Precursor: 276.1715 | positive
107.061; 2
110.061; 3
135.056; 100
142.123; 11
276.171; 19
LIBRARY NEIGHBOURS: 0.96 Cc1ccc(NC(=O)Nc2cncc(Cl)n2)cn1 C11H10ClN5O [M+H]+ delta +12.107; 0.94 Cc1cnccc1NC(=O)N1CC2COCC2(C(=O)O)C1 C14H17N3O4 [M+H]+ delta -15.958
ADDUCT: [M+H]+
NEUTRAL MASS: 275.1634
FORMULA: C15H21N3O2
FRAGMENTS: 142.123 C8H16NO+, 135.056 C7H7N2O+, 110.061 C6H8NO+
GROUPS: urea; pyridine; morpholine
SMILES: Cc1cnccc1NC(=O)N1CC(C)OC2(CCC2)C1
INSTRUMENT: Bruker timsTOF Pro 2
COLLISION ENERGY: stepped 20/40/60 eV
CCS: 170.6
